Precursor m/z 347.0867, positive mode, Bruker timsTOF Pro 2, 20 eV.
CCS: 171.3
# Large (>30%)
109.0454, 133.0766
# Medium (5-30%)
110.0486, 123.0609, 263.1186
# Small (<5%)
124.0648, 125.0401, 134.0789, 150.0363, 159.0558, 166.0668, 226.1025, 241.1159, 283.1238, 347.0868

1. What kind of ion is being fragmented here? [M+H]+
2. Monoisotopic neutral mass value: 346.0787
3. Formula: C17H15FN2O3S
4. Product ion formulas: 133.0766 C8H9N2+; 109.0454 C7H6F+
5. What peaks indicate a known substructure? 109.0454 = fluorobenzyl
6. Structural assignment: Cc1cccc(-c2noc(CS(=O)(=O)Cc3ccc(F)cc3)n2)c1
